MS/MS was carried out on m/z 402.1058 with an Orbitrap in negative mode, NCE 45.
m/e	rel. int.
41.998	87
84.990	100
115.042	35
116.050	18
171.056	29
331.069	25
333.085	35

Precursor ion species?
[M-H]-
Formula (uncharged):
C20H16F3N3O3
Determine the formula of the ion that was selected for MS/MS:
C20H15F3N3O3-
Interpreted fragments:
171.056 C10H7N2O-, 116.050 C8H6N-, 115.042 C8H5N-, 84.990 CF3O-, 41.998 CNO-
Proposed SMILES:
O=C1NCCN(C(=O)c2ccc3cc[nH]c3c2)C1c1ccc(OC(F)(F)F)cc1
